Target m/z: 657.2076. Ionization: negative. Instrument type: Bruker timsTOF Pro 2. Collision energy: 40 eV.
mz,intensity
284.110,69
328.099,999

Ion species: [2M-H]-
Elemental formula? C15H17F2NO5
Suggested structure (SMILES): COc1cc(C(=O)N2CCC(C(=O)O)CC2)ccc1OC(F)F
